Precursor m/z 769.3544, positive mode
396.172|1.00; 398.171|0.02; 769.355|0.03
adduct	[2M+Na]+
neutral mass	373.1824
formula	C20H27N3O2S
instrument	Bruker timsTOF Pro 2
collision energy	20 eV
ccs	280.5
